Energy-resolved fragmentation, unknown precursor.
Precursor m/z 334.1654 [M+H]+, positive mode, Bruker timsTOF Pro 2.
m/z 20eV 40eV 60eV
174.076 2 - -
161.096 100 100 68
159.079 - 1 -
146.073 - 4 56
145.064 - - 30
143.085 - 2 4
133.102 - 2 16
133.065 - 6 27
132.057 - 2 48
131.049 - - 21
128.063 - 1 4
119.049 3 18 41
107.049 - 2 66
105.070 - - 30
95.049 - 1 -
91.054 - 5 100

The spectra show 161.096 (C11H13O+) as the strongest signal at low energy, with 91.054 (C7H7+) taking its place at high energy.
{"fragments": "161.096 C11H13O+, 146.073 C10H10O+, 145.064 C10H9O+, 133.102 C10H13+, 133.065 C9H9O+, 132.057 C9H8O+, 131.049 C9H7O+, 119.049 C8H7O+", "formula": "C18H23NO5", "smiles": "CC1(C)CC(NC(=O)C2=CC(O)C(O)C(O)C2)c2ccccc2O1"}
